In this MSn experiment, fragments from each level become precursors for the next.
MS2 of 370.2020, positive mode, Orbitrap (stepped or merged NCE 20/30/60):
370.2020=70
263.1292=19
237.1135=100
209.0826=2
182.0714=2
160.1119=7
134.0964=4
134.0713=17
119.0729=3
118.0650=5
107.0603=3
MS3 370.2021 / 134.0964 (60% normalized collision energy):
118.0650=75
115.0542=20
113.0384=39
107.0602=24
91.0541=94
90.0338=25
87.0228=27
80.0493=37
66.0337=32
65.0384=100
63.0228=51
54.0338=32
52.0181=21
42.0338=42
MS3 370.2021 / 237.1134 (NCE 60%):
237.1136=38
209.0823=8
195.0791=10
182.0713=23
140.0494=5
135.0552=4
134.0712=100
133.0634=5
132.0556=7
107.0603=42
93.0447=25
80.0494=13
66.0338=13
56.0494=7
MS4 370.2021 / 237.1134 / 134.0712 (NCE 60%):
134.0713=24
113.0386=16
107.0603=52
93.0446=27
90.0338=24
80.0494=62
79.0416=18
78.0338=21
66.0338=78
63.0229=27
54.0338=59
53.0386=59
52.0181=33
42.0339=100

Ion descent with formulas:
C23H24N5+, minus C14H12N4 gives C9H12N+
C23H24N5+, minus C9H11N gives C14H13N4+
Ion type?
[M+H]+
Empirical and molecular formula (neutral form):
C23H23N5
Compound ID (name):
1-(2-METHYLPHENYL)-4-{2-PHENYLPYRAZOLO[1,5-A]PYRAZIN-4-YL}PIPERAZINE
Annotation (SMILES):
Cc1ccccc1N1CCN(c2nccn3nc(-c4ccccc4)cc23)CC1
